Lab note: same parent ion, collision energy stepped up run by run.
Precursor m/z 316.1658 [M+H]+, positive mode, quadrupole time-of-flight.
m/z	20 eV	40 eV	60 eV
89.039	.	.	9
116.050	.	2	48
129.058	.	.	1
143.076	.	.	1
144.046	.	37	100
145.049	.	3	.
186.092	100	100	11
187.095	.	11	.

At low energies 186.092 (C12H12NO+) dominates the spectrum; 144.046 (C9H6NO+) does so at high energies.
Q: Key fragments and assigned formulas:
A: 186.092 C12H12NO+; 144.046 C9H6NO+; 116.050 C8H6N+
Q: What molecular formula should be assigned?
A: C17H21N3O3
Q: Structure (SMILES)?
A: CCCn1cc(C(=O)N2CCOC(C(N)=O)C2)c2ccccc21
